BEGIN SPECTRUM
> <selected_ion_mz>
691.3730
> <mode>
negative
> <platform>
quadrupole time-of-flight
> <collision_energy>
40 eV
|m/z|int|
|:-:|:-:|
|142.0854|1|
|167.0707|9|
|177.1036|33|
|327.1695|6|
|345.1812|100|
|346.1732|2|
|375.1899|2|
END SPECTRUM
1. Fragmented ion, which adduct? [2M-H]-
2. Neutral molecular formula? C19H26N2O4
3. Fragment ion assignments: 345.1812 C19H25N2O4-; 327.1695 C19H23N2O3-; 177.1036 C10H13N2O-; 167.0707 C9H11O3-
4. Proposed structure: CCNC(=O)c1ccc(NC(=O)CC2(C(=O)O)CCCCC2)c(C)c1
5. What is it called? 1-({[4-(ethylcarbamoyl)-2-methylphenyl]carbamoyl}methyl)cyclohexane-1-carboxylic acid
